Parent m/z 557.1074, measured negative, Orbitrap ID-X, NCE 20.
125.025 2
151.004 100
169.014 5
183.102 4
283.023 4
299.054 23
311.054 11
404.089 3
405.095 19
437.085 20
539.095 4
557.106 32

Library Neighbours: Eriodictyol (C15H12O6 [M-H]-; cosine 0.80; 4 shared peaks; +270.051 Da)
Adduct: [M-H]-
Formula: C30H22O11
Class: Phenylpropanoids and polyketides > 2-arylbenzofuran flavonoids
Smiles: O=C1c2c(O)cc(O)cc2OC12c1c(cc(O)c3c1OC(c1ccc(O)cc1)C(O)C3)OC2(O)c1ccc(O)cc1
